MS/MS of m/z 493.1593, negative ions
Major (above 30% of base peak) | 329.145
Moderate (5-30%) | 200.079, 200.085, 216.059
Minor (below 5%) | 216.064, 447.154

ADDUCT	[M+HCOO]-
NEUTRAL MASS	448.1603
FORMULA	C21H28N4O3S2
FRAGMENTS	329.145 C17H21N4OS-, 216.059 C11H10N3S-
SMILES	c1ccccc1-n1nc(SCC(=O)N(CC(C)C)C2CCS(=O)(=O)C2)nc1C1CC1
INSTRUMENT	Bruker timsTOF Pro 2
COLLISION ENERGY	20 eV
CCS	213.1
